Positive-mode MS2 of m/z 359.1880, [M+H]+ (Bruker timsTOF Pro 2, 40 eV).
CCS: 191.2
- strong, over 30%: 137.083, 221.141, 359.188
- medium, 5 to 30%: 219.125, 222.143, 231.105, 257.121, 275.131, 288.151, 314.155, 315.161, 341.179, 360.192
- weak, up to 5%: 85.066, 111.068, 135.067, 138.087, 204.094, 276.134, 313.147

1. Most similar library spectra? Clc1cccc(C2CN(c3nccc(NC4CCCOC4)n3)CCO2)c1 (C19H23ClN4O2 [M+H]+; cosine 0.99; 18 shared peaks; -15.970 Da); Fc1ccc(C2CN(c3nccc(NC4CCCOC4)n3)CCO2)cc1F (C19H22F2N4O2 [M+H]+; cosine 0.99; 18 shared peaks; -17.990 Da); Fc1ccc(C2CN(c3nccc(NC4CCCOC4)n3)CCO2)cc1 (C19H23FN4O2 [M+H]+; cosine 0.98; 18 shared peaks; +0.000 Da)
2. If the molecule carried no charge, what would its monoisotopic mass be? 358.1805
3. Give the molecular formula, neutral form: C19H23FN4O2
4. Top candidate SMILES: Fc1cccc(C2CN(c3nccc(NC4CCCOC4)n3)CCO2)c1
5. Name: 2-[2-(3-fluorophenyl)morpholin-4-yl]-N-(oxan-3-yl)pyrimidin-4-amine
